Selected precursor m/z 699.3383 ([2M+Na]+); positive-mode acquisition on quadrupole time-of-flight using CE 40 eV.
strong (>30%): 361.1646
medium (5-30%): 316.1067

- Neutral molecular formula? C19H22N4O2
- Suggested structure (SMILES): o1c(C(=O)Nc2cc3n(n2)CCCC3)c(CN(C)C)c2ccccc12
